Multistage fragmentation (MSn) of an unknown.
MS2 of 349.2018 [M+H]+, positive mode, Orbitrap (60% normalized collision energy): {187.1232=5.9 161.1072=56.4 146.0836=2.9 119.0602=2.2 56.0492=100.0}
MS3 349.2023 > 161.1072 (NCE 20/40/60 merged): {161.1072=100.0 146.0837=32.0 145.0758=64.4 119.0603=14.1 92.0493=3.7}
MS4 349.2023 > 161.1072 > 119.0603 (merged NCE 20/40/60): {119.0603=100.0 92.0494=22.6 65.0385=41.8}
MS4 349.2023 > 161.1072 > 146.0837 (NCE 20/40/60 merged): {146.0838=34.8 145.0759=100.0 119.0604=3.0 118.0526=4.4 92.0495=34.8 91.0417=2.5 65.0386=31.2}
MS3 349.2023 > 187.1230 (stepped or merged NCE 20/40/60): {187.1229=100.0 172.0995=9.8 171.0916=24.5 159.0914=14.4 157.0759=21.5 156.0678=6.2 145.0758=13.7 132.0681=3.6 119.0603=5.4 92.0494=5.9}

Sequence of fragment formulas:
C21H25N4O+ -(C11H12N2O)-> C10H13N2+ -(C3H6)-> C7H7N2+
C21H25N4O+ -(C11H12N2O)-> C10H13N2+ -(CH3)-> C9H10N2+
C21H25N4O+ -(C9H10N2O)-> C12H15N2+
1. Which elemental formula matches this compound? C21H24N4O
2. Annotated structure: Cc1ccc(NC(=O)N2CC(n3c(C(C)C)nc4ccccc43)C2)cc1
